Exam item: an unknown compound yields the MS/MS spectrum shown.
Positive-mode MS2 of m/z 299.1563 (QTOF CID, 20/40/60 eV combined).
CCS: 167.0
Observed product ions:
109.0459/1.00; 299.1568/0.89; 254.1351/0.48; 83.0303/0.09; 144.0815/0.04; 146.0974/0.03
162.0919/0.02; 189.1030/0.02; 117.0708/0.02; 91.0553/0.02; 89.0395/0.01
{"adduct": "[M+H]+", "formula": "C18H19FN2O", "smiles": "NC(=O)C1(c2ccccc2)CCN(Cc2ccccc2F)C1", "name": "1-[(2-fluorophenyl)methyl]-3-phenylpyrrolidine-3-carboxamide"}
